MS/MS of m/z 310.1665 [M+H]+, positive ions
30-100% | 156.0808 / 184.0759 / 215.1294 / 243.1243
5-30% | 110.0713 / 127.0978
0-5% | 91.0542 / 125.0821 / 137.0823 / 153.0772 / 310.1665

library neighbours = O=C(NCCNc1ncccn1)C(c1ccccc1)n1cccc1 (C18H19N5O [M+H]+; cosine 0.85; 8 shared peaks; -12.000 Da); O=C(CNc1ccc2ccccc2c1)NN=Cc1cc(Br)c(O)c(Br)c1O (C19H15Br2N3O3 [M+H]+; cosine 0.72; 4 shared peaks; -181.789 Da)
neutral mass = 309.1590
candidate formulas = C9H21ClFN9 (-0.1 ppm), C17H19N5O (+0.9 ppm), C17H27NS2 (+2.4 ppm); 9 CHNOPSFCl formulas within 5 ppm
formula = C17H19N5O
fragments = 215.1294 C12H15N4+, 184.0759 C12H10NO+, 156.0808 C11H10N+
diagnostic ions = 91.0542 = benzyl/tropylium
smiles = Cn1cnc(CCNC(=O)C(c2ccccc2)n2cccc2)n1
instrument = Orbitrap ID-X
collision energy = NCE 30%
